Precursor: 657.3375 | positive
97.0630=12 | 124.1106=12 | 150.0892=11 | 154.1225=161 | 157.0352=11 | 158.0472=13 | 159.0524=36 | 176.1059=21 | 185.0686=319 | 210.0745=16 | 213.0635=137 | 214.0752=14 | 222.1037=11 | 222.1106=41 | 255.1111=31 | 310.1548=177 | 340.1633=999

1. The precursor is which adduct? [2M+Na]+
2. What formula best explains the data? C17H23N3O3
3. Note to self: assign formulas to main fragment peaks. 340.1633 C17H23N3NaO3+; 213.0635 C10H10N2NaO2+; 154.1225 C9H16NO+
4. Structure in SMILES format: CC(c1nnc(-c2ccccc2)o1)N(C)CC1(O)CCOCC1
5. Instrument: Bruker timsTOF Pro 2
6. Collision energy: 60 eV
7. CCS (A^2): 264.6
